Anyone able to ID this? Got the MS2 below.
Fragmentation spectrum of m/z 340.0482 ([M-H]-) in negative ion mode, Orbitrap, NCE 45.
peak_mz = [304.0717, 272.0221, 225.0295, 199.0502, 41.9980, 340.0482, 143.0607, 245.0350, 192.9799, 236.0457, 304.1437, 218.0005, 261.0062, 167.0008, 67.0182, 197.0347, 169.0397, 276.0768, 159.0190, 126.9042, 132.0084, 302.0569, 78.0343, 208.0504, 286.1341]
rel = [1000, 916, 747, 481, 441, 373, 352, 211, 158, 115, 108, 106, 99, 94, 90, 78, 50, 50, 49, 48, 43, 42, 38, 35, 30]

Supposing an [M-H]- ion, M works out to 340.0482 + 1.0073 = 341.0555 Da.
My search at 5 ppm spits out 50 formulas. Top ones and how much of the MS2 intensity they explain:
C9H16ClN5O5S -1.7 ppm, 83%
C16H12N3O4P -3.1 ppm, 76%
C9H13ClF5N3O3 -3.2 ppm, 80%
C17H12ClN3O3 -3.6 ppm, 94%
C8H14ClFN7O3P -4.0 ppm, 90%
The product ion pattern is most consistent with C17H12ClN3O3 (mass error -3.6 ppm, RDBE 13).
Peak-by-peak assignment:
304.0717 C17H10N3O3-, loss of hydrogen chloride (ClH)
272.0221 C13H7ClN3O2-, loss of C4H4O
261.0062 C12H6ClN2O3-, loss of C5H5N
236.0457 C13H6N3O2-, loss of C4H5ClO
225.0295 C12H5N2O3-, loss of C5H6ClN
218.0005 C11H5ClNO2-, loss of C6H6N2O
199.0502 C11H7N2O2-, loss of C6H4ClNO
192.9799 C8H2ClN2O2-, loss of C9H9NO
41.9980 CNO-, loss of C16H11ClN2O2; cyanate
Matched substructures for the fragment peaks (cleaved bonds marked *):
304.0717 *c1cc(NC(=O)c2cccnc2)ccc1NC(=O)c1ccco1
272.0221 *C(=O)Nc1ccc(NC(=O)c2cccnc2)cc1Cl
261.0062 *C(=O)Nc1ccc(NC(=O)c2ccco2)c(Cl)c1
236.0457 *C(=O)Nc1ccc(NC(=O)c2cccnc2)cc1*
The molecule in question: N-[3-chloro-4-(2-furoylamino)phenyl]nicotinamide (C17H12ClN3O3), SMILES O=C(Nc1ccc(NC(=O)c2ccco2)c(Cl)c1)c1cccnc1.
